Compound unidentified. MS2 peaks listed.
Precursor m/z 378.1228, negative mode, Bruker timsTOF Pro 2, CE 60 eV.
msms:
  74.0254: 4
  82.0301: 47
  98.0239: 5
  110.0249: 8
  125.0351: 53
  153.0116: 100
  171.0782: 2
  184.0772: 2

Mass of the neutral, [M-H]- basis: 378.1228 + 1.0073 = 379.1301 Da
Taking C18H22ClN3O4 from the 115 candidates at 10 ppm (+0.5 ppm error, RDBE 9).
Annotated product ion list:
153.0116 C8H6ClO-, loss of C10H15N3O3
125.0351 C5H5N2O2-, loss of C13H16ClNO2
110.0249 C5H4NO2-, loss of C13H17ClN2O2
98.0239 C4H4NO2-, loss of C14H17ClN2O2
82.0301 C4H4NO-, loss of C14H17ClN2O3
Rough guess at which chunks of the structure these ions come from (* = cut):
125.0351 *CN1CCC(=O)NC1=O
98.0239 *CCC(=O)NC(*)=O
Hit: 1-{2-[2-(3-chlorophenyl)-5,5-dimethylmorpholin-4-yl]-2-oxoethyl}-1,3-diazinane-2,4-dione, C18H22ClN3O4, CC1(C)COC(c2cccc(Cl)c2)CN1C(=O)CN1CCC(=O)NC1=O
